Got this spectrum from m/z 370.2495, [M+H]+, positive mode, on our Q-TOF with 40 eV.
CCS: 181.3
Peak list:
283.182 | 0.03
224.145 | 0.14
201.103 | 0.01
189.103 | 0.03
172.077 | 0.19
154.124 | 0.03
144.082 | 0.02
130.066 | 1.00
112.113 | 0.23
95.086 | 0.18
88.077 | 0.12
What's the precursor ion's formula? C22H32N3O2+. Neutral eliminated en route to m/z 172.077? C11H22N2O. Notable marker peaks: 130.066 = indolylmethyl (quinolinium). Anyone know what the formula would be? C22H31N3O2. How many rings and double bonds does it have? 9. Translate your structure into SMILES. O=C(CCc1c[nH]c2ccccc12)NCC1(N2CCOCC2)CCCCC1.
